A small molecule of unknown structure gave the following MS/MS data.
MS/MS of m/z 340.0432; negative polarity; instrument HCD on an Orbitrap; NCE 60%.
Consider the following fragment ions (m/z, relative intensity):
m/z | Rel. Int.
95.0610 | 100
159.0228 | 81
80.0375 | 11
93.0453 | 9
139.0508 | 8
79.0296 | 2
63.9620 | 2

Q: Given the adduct [M-H]-, what is the neutral mass? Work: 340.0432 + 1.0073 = 341.0505 Da.
Formula: C13H15N3O4S2, +0.2 ppm, RDBE 8 (one of 50 candidates at 5 ppm).
Which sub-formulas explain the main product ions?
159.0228 C5H7N2O2S-, loss of C8H7NO2S
95.0610 C5H7N2-, loss of C8H7NO4S2
93.0453 C5H5N2-, loss of C8H9NO4S2
80.0375 C4H4N2-, loss of C9H10NO4S2
Fragment-to-structure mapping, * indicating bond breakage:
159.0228 *S(=O)(=O)c1cnn(C)c1C
95.0610 *c1cnn(C)c1C
93.0453 *c1cnn(C)c1C
What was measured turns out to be Cc1c(S(=O)(=O)N2CCc3sccc3C2C(=O)O)cnn1C, i.e. C13H15N3O4S2.
